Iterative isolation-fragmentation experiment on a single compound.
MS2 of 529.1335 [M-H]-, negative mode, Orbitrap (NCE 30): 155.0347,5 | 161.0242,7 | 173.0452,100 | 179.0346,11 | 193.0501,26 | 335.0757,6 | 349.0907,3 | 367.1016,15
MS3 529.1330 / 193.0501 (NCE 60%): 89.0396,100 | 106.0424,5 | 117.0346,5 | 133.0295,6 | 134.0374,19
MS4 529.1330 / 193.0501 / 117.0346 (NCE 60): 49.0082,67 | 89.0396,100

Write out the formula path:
C26H25O12-, minus C16H16O8 gives C10H9O4-, minus C2H4O3 gives C8H5O-
- What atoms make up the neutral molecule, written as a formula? C26H26O12
- Structure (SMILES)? c1cc(OC)c(O)cc1C=CC(=O)OC1C(O)CC(O)(C(=O)O)CC1OC(=O)C=Cc1ccc(O)c(O)c1
